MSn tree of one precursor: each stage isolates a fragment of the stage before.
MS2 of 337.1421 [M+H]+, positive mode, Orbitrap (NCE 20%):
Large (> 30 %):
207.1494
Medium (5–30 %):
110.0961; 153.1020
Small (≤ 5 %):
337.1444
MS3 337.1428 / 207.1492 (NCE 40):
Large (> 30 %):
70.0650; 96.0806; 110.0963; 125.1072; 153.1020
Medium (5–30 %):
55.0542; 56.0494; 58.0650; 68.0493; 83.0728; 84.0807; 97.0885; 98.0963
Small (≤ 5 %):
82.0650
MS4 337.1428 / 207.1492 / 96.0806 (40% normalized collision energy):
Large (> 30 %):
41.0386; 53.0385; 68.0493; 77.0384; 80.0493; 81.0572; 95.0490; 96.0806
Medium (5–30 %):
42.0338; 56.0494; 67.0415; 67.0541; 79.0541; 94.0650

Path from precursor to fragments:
C16H22ClN4O2+, minus C4H3ClN2O gives C12H19N2O+, minus C6H9NO gives C6H10N+
Q: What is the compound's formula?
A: C16H21ClN4O2
Q: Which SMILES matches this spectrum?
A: O=C1C(N2CCC(Oc3ncc(Cl)cn3)CC2)CCN1C1CC1
